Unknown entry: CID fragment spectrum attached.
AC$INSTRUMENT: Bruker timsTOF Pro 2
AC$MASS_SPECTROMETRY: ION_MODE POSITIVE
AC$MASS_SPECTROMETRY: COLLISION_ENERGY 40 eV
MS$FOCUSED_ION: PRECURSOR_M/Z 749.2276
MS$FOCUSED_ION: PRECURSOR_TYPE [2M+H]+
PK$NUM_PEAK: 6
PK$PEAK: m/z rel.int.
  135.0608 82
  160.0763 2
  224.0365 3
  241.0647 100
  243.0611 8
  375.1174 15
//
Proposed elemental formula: C19H19FN2O3S
Canonical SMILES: NS(=O)(=O)c1cc(C(=O)NC2CCc3cc(F)ccc32)cc2c1CCC2
What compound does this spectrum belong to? N-(5-fluoro-2,3-dihydro-1H-inden-1-yl)-7-sulfamoyl-2,3-dihydro-1H-indene-5-carboxamide
